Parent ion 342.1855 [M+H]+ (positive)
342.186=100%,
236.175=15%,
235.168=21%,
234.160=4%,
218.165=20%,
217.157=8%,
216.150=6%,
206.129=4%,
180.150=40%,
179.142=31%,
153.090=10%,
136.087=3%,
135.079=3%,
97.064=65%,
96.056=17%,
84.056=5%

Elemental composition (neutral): C16H27N3O3S. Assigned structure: [nH]1nc(CC2CCCCC2)cc1NC(=O)C(C)S(=O)(=O)C(C)C. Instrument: Bruker timsTOF Pro 2. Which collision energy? 20/40/60 eV combined. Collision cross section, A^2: 189.8.
